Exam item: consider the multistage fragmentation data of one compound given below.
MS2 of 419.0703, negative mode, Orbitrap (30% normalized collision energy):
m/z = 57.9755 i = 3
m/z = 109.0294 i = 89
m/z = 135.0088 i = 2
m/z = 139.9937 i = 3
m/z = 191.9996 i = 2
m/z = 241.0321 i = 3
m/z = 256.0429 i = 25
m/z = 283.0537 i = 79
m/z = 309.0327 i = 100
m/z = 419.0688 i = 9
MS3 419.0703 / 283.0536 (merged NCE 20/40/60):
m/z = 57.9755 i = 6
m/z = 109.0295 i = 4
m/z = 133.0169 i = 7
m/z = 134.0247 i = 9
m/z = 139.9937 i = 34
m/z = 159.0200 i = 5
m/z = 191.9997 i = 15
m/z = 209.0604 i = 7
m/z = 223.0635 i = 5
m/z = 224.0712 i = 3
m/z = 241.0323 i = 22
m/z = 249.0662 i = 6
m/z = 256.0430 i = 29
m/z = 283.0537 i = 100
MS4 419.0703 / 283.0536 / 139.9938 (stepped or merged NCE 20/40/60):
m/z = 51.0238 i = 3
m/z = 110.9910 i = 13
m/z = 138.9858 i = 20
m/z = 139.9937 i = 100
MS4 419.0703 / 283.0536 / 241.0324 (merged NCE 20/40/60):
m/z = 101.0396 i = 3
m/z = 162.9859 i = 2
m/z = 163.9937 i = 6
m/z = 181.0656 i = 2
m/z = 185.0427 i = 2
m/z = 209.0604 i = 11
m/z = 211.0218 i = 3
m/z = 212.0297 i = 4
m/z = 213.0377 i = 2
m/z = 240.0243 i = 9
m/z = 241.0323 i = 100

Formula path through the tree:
C22H15N2O5S-, minus C7H4O3 gives C15H11N2O2S-, minus CH2N2 gives C14H9O2S-
Which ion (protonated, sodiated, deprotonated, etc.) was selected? [M-H]-
What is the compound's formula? C22H16N2O5S
Structure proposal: Oc1cc(C(=O)Nc2nc(-c3ccc(O)c(O)c3)c(-c3ccccc3)s2)ccc1O
Title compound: COH29
